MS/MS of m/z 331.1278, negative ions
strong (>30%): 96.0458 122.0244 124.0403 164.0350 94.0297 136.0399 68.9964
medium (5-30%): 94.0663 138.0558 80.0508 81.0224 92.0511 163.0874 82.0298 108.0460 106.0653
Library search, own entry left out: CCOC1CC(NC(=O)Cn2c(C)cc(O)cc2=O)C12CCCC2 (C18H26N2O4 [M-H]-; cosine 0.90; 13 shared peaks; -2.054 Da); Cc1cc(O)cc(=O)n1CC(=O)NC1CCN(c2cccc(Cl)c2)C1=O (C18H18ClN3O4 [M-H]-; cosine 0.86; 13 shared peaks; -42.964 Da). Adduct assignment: [M-H]-. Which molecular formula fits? C15H19F3N2O3. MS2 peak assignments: 124.0403 C6H6NO2-; 122.0244 C6H4NO2-; 96.0458 C5H6NO-. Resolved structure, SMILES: c1(=O)cc(O)cc(C)n1CC(=O)NC(C1CCCC1)C(F)(F)F. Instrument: Bruker timsTOF Pro 2. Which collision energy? 60 eV. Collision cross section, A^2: 167.8.
